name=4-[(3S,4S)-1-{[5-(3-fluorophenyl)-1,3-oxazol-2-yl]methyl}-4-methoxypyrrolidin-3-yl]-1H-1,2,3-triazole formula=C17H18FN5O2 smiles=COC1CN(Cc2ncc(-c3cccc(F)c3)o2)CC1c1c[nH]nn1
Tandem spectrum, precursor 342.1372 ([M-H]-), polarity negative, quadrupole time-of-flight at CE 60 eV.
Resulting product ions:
174.070(6%),167.094(9%),162.036(34%),144.027(25%),135.071(9%),135.067(7%),124.019(19%),120.026(100%),95.030(23%),92.026(7%),81.033(8%),65.999(34%)
